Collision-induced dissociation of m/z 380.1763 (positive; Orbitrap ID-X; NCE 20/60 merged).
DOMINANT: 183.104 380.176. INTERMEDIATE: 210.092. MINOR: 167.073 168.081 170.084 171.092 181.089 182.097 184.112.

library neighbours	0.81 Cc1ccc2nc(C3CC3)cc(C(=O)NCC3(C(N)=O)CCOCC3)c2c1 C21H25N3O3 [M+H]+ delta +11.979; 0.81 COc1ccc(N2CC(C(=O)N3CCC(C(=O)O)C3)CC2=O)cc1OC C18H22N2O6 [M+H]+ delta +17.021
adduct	[M+H]+
formula	C25H21N3O
fragments	210.092 C14H12NO+, 183.104 C13H13N+, 182.097 C13H12N+
smiles	Cc1cc(-c2ccc(CC(=O)Nc3ccc(-c4cccnc4)cc3)cc2)ccn1
name	Wnt-C59
